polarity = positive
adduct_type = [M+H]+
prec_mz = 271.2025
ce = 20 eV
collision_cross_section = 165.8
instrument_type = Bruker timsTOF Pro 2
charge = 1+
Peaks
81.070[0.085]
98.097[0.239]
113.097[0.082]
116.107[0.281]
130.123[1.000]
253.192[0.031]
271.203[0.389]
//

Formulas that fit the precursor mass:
C14H26N2O3 (+3.3 ppm), C14H26F4 (-6.8 ppm), C7H23FN8O2 (+9.0 ppm); 4 CHNOPSFCl formulas within 10 ppm
Neutral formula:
C14H26N2O3
MS2 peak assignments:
130.123 C7H16NO+, 116.107 C6H14NO+, 113.097 C7H13O+, 98.097 C6H12N+, 81.070 C6H9+
Unsaturation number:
3
Proposed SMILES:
C1C(NC(=O)NCC2CCC(O)C2)CCCC1OC
What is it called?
3-[(3-hydroxycyclopentyl)methyl]-1-(3-methoxycyclohexyl)urea
